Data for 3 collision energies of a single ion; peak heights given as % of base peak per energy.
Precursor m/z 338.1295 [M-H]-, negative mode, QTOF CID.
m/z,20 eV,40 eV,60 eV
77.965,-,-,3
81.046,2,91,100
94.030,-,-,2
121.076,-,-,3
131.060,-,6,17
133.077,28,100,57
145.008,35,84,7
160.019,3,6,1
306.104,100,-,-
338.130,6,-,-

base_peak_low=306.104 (C13H16N5O2S-); base_peak_high=81.046 (C4H5N2-)
Fragments: 306.104 C13H16N5O2S-, 145.008 C4H5N2O2S-, 133.077 C8H9N2-, 131.060 C8H7N2-, 81.046 C4H5N2-
Formula: C14H21N5O3S
Smiles: COC1CC(c2nc(C)c(C)[nH]2)N(S(=O)(=O)c2cn(C)cn2)C1
Name: 2-[(2S,4R)-4-methoxy-1-[(1-methyl-1H-imidazol-4-yl)sulfonyl]pyrrolidin-2-yl]-4,5-dimethyl-1H-imidazole
